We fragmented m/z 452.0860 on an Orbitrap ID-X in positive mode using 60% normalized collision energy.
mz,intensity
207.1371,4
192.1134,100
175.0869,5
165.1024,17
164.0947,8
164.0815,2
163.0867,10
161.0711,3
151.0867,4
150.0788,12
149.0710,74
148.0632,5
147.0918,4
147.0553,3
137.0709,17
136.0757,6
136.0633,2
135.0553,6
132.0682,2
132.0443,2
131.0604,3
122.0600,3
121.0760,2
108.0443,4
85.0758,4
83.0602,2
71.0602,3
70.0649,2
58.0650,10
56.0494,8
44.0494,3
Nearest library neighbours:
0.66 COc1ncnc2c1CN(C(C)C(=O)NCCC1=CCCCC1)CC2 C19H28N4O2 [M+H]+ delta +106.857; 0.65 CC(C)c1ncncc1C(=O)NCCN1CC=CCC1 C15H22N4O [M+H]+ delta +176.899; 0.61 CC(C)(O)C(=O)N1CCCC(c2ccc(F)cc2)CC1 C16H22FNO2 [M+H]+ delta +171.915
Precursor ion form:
[M+H]+
Formula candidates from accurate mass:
C20H22ClN3O3S2 (-0.9 ppm), C16H19ClFN3O9 (-1.5 ppm), C13H22FNO13S (-1.9 ppm), C18H21ClF3N3OS2 (+4.6 ppm); 170 CHNOPSFCl formulas within 5 ppm
What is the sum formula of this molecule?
C20H22ClN3O3S2
Note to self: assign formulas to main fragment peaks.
192.1134 C10H14N3O+; 165.1024 C9H13N2O+; 163.0867 C9H11N2O+; 149.0710 C8H9N2O+; 137.0709 C7H9N2O+; 135.0553 C7H7N2O+; 58.0650 C3H8N+; 56.0494 C3H6N+
What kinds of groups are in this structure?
methoxy; secondary amine; aniline nitrogen; sulfonamide; benzene ring; piperazine; thiophene
Q: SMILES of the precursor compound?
s1c(S(=O)(=O)Nc2ccc(OC)c(N3CCNCC3)c2)c(C)c2cc(Cl)ccc12
